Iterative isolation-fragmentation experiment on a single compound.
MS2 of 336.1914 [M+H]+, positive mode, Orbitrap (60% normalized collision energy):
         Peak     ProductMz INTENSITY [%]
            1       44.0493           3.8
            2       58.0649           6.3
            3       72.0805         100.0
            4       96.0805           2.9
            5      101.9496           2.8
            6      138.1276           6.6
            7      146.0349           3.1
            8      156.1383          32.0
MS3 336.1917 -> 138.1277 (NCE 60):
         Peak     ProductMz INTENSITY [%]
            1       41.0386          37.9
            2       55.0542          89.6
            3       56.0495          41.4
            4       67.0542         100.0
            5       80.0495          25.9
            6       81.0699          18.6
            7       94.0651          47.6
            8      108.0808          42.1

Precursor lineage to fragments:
C17H26N3O4+ -(C8H10N2O4)-> C9H16N+
{"formula": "C17H25N3O4", "smiles": "C(=O)(Nc1cccc([N+](=O)[O-])c1C)C(C)N1CCCC(C(C)O)C1"}
